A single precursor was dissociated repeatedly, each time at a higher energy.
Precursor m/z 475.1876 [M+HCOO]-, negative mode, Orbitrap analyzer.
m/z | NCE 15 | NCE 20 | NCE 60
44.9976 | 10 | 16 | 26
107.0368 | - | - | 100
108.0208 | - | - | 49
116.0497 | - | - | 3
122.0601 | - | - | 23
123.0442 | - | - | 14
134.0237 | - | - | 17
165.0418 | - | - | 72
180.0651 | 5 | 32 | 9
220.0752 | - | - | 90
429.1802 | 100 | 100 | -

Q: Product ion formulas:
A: 429.1802 C26H25N2O4-, 220.0752 C15H10NO-, 134.0237 C7H4NO2-, 123.0442 C7H7O2-, 122.0601 C7H8NO-, 108.0208 C6H4O2-
Q: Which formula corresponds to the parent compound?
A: C26H26N2O4
Q: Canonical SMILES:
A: COc1ccc(OCC(=O)NCC(c2ccc(OC)cc2)c2c[nH]c3ccccc23)cc1
Q: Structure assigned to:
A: N-[2-(1H-indol-3-yl)-2-(4-methoxyphenyl)ethyl]-2-(4-methoxyphenoxy)acetamide
